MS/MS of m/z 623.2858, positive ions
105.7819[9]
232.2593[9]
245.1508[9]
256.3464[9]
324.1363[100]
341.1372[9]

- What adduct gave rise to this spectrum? [2M+Na]+
- Assigned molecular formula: C17H20N2O3
- Total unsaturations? 9
- Instrument: Bruker timsTOF Pro 2
- Energy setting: 40 eV
- CCS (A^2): 230.7
